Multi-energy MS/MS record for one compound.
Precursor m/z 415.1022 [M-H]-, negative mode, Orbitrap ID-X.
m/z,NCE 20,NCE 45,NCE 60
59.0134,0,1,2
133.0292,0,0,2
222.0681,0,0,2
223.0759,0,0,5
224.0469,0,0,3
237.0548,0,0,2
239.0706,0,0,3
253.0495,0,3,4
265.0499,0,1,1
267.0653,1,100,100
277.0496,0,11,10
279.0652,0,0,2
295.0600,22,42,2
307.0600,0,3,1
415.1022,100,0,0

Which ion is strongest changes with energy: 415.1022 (C21H19O9-) at the low end, 267.0653 (C16H11O4-) at the high end.
fragments: 295.0600 C17H11O5-, 277.0496 C17H9O4-, 267.0653 C16H11O4-
formula: C21H20O9
smiles: O=c1c(-c2ccc(O)cc2)coc2c(C3OC(CO)C(O)C(O)C3O)c(O)ccc12
name: Puerarin
main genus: Pueraria
